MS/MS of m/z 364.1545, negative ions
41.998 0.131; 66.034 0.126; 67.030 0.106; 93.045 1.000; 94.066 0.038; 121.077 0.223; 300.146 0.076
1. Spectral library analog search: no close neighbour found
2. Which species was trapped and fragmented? [M+Cl]-
3. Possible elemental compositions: C17H23N5O2 (-0.2 ppm), C9H25ClFN9O (-1.1 ppm), C12H26F3N5S (-3.0 ppm), C14H29F2NO3S (+4.5 ppm); 13 CHNOPSFCl formulas within 5 ppm
4. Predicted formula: C17H23N5O2
5. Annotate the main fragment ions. 121.077 C7H9N2-; 93.045 C5H5N2-; 67.030 C3H3N2-; 66.034 C4H4N-; 41.998 CNO-
6. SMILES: O=C(NC1CC(Cn2cccn2)CC1O)c1[nH]ncc1C1CCC1
7. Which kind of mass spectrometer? Orbitrap ID-X
8. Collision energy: NCE 60%
